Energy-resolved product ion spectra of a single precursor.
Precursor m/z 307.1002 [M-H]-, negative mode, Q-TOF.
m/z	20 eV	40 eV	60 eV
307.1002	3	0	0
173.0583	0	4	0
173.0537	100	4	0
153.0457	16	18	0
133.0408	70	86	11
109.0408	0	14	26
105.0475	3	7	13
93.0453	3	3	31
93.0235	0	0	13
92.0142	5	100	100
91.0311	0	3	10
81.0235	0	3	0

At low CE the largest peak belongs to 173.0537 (C7H7F2N2O-); by high CE, 92.0142 (C5H2NO-) is largest.
Elemental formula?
C14H14F2N4O2
Name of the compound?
3-[6-(2,2-difluoroethoxy)pyridin-2-yl]-1-[(pyridin-4-yl)methyl]urea
Proposed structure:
O=C(NCc1ccncc1)Nc1cccc(OCC(F)F)n1
